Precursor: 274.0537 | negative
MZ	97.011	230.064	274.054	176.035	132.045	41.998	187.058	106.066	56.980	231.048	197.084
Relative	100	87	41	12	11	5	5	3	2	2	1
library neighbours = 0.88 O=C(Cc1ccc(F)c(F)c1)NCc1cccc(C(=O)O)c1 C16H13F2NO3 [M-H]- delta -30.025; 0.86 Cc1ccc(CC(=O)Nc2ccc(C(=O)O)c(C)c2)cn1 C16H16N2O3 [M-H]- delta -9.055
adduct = [M-H]-
formula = C14H13NO3S
fragments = 230.064 C13H12NOS-, 176.035 C9H6NO3-, 97.011 C5H5S-
diagnostic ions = 41.998 = cyanate
smiles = O=C(Nc1ccc(C(=O)O)c(C)c1)c1cscc1C
instrument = Orbitrap ID-X
collision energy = NCE 30
